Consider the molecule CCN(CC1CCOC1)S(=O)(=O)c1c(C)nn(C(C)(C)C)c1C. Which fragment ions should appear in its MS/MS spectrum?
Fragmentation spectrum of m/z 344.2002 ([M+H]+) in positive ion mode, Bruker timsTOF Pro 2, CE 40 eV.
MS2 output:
111.0561;3,
112.1129;5,
122.0276;3,
128.1078;12,
130.1235;20,
159.0230;100
CCS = 176.1
